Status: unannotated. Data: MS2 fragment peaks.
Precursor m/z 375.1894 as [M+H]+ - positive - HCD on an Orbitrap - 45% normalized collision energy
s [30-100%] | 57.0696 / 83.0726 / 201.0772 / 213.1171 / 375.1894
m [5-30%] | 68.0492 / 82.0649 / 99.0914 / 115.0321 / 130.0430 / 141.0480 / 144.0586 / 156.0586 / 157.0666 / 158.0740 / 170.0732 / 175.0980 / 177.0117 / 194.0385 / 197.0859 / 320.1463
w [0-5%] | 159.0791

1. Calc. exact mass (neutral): 374.1810
2. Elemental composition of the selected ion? C16H31N4O2S2+
3. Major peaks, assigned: 213.1171 C9H17N4S+; 83.0726 C5H9N+; 57.0696 C4H9+
4. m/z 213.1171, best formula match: C9H17N4S+
5. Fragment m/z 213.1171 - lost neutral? C7H14O2S
6. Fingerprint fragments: 57.0696 = butyl cation
7. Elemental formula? C16H30N4O2S2
8. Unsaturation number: 4
9. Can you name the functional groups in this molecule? aniline nitrogen, sulfonamide
10. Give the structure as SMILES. CCc1nsc(N2CCCN(S(=O)(=O)CCCC(C)(C)C)CC2)n1
